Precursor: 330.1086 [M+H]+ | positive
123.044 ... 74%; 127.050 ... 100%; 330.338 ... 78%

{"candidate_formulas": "C16H15N3O5 (+0.5 ppm), C9H21ClN5O4P (-2.0 ppm), C13H16FN3O6 (-3.0 ppm), C17H16FN3OS (+4.6 ppm); 28 CHNOPSFCl formulas within 5 ppm", "formula": "C16H15N3O5", "fragments": "127.050 C5H7N2O2+", "smiles": "COC(=O)C1=NN(C(C)=O)C2C(=O)N(c3cccc(C)c3)C(=O)C12", "instrument": "Orbitrap ID-X", "collision_energy": "NCE 20"}
